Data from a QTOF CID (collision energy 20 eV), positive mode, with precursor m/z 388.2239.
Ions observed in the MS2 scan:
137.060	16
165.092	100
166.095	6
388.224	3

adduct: [M+H]+
formula: C21H29N3O4
smiles: CCOc1ccc(CN2CCC(OC)(c3nc(C4CC4)no3)CC2)cc1OC
